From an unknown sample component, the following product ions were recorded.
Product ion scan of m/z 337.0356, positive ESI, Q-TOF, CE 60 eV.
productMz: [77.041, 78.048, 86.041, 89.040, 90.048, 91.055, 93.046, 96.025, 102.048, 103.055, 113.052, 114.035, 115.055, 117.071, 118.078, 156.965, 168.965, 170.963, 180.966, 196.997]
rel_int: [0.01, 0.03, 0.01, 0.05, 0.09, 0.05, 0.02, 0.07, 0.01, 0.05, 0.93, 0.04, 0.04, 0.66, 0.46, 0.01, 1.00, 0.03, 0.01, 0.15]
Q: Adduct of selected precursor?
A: [M+H]+
Q: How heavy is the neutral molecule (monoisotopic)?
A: 336.0274
Q: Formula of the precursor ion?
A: C15H15BrFN2O+
Q: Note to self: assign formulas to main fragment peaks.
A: 196.997 C9H10Br+; 118.078 C9H10+; 113.052 C5H6FN2+; 96.025 C5H3FN+
Q: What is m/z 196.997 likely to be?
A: C9H10Br+
Q: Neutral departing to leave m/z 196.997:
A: C6H5FN2O
Q: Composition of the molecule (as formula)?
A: C15H14BrFN2O
Q: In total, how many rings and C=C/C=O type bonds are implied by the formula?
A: 9
Q: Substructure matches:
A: amide, benzene ring, pyridine, aryl fluoride, aryl bromide
Q: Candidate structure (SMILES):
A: CC(C)(C(=O)Nc1ccncc1F)c1ccc(Br)cc1
